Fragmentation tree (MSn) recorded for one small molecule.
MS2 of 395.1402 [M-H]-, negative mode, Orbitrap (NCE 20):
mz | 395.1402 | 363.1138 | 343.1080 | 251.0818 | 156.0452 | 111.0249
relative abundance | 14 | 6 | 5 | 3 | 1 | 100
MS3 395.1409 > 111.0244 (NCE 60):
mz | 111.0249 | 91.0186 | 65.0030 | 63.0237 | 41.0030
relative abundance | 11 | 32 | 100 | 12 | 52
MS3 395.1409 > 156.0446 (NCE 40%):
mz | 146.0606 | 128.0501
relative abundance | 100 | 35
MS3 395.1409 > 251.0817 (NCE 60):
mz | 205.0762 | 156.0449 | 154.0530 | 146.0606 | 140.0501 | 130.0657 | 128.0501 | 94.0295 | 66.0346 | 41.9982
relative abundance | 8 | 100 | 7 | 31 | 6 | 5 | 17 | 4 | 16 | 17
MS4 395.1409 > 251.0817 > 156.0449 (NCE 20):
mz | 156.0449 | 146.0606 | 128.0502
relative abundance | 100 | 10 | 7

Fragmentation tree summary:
C22H20FN2O4- -(C13H17FN2O4)-> C9H3-
C22H20FN2O4- -(C12H14FNO3)-> C10H6NO-
C22H20FN2O4- -(C7H9FO2)-> C15H11N2O2- -(C5H5NO)-> C10H6NO-
{"formula": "C22H21FN2O4", "smiles": "COC(=O)C1CC(Oc2ccccc2F)CN1C(=O)Cc1c[nH]c2ccccc12"}
